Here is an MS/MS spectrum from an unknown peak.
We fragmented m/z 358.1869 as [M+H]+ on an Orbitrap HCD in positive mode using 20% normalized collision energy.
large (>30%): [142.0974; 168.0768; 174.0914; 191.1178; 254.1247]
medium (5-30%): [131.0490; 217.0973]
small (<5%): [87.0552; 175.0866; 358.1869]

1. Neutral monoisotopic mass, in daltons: 357.1801
2. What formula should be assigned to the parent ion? C18H24N5O3+
3. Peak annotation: 254.1247 C10H16N5O3+, 191.1178 C11H15N2O+, 174.0914 C11H12NO+, 168.0768 C7H10N3O2+, 142.0974 C6H12N3O+
4. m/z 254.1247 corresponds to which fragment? C10H16N5O3+
5. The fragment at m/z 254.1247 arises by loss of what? C8H8
6. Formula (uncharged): C18H23N5O3
7. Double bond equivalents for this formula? 10
8. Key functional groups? lactam; methoxy; urea; benzene ring; pyrazole
9. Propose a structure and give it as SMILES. N1(C(=O)Nc2ccn(CCOC)n2)CCNC(=O)CC1c1ccccc1
